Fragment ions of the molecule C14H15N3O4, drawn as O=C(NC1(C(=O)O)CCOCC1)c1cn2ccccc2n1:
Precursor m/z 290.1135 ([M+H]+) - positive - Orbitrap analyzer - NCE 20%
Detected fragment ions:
strong (>30%): 163.050 244.108 [C13H14N3O2+] 290.114 [C14H16N3O4+]
medium (5-30%): 162.066 [C8H8N3O+] 226.098 [C13H12N3O+]
weak (<5%): 144.056 [C8H6N3+] 153.066 214.098 [C12H12N3O+]
